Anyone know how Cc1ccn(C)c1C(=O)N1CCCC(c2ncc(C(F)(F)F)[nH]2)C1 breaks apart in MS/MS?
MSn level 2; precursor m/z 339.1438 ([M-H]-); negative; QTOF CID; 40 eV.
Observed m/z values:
88.001|2
94.067|2
148.026|19 = C5H3F3N2-
149.052|3 = C8H6FN2-
161.033|5 = C6H4F3N2-
163.088|2 = C9H11N2O-
169.058|4 = C8H7F2N2-
174.041|3 = C7H5F3N2-
179.062|3
189.065|5 = C8H8F3N2-
198.085|3 = C9H10F2N3-
201.064|5 = C9H8F3N2-
216.075|3 = C9H9F3N3-
218.092|35 = C9H11F3N3-
279.125|2 = C16H15N4O-
339.145|100 = C16H18F3N4O-
